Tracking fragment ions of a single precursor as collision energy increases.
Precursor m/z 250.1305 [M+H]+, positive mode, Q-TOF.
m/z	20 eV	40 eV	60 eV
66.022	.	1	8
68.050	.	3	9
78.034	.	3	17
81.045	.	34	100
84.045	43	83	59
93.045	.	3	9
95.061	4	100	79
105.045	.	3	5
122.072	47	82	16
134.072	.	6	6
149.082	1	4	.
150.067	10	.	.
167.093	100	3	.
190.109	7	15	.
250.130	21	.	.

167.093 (C7H11N4O+) dominates at low energy and 81.045 (C4H5N2+) at high energy.
Predicted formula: C11H15N5O2. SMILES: CNc1nc(C)cc(C(=O)NC2CNC(=O)C2)n1.
